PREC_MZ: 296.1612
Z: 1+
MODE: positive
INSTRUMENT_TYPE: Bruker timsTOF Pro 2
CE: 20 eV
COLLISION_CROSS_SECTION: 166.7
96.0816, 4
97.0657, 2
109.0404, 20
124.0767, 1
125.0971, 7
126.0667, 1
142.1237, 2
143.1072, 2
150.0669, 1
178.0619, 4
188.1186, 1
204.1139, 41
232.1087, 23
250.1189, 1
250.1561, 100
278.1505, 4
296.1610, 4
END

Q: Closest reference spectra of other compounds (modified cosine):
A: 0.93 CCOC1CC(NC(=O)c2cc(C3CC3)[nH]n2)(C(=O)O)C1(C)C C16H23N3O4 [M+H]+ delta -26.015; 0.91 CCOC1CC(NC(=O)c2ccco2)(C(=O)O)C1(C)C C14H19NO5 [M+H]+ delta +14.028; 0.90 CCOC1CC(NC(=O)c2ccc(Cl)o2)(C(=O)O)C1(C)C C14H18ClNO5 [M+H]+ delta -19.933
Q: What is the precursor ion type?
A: [M+H]+
Q: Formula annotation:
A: C14H21N3O4
Q: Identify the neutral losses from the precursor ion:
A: H2O (water) to 278.1505, CH2O2 (formic acid (or H2O + CO)) to 250.1561
Q: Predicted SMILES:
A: c1c(C(=O)NC2(C(=O)O)CC(OCC)C2(C)C)n[nH]c1C
